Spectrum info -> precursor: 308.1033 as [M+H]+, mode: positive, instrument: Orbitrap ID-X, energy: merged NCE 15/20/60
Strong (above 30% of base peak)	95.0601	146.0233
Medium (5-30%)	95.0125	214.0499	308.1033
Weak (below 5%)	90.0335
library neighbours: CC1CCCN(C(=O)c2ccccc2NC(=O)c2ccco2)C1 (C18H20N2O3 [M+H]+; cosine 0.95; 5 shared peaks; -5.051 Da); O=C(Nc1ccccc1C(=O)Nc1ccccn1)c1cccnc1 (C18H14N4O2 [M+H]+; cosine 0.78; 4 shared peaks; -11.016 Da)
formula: C17H13N3O3
rdbe: 13
smiles: c1ccc(NC(=O)c2ccco2)c(C(=O)Nc2ccncc2)c1
name: N-{2-[(4-pyridinylamino)carbonyl]phenyl}-2-furamide
